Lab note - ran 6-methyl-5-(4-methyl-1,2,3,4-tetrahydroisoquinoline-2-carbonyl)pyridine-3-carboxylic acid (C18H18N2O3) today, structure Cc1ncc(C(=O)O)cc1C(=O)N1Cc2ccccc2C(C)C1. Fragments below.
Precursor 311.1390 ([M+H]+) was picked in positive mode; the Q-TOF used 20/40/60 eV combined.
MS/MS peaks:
311.140:84[C18H19N2O3+] 166.051:86[C8H8NO3+] 164.035:39[C8H6NO3+] 148.112:9[C10H14N+] 148.039:3[C8H6NO2+] 146.097:100[C10H12N+] 144.081:3[C10H10N+] 138.055:4[C7H8NO2+] 136.040:47[C7H6NO2+] 131.072:7 130.065:9[C9H8N+] 129.069:4[C10H9+] 120.045:8[C7H6NO+] 118.029:4[C7H4NO+] 108.045:18[C6H6NO+] 92.050:8[C6H6N+] 91.055:5[C7H7+] 82.065:8[C5H8N+] 80.049:15[C5H6N+] 67.018:3[C4H3O+]
